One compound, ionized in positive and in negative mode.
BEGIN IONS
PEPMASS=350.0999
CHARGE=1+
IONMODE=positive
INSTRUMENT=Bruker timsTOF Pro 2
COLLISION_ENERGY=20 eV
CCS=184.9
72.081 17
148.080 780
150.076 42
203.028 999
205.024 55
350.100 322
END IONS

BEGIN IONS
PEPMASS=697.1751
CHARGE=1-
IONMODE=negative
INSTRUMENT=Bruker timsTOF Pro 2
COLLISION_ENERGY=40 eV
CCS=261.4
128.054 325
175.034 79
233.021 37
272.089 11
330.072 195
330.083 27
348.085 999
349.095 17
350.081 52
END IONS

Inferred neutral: 349.0926 from 350.0999 as [M+H]+; 349.0912 from 697.1751 as [2M-H]-
MolecularFormula: C16H19N3O2S2. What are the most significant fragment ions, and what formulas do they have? from the [2M-H]- precursor, 348.085 C16H18N3O2S2-; 175.034 C9H7N2S-; 128.054 C6H10NS-. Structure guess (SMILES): CC1(C)CN(C(=O)Nc2cc(-c3ccccc3)ns2)CCS1=O.
